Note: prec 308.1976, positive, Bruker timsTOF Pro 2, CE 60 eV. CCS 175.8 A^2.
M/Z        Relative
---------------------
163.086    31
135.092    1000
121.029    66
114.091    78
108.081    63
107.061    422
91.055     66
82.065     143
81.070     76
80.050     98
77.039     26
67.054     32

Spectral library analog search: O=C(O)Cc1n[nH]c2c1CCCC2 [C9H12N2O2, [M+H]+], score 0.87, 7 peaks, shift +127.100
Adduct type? [M+H]+
Provide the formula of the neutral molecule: C16H25N3O3
Identify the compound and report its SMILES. O(C)C1CC(COC)N(C(=O)Cc2n[nH]c3c2CCCC3)C1
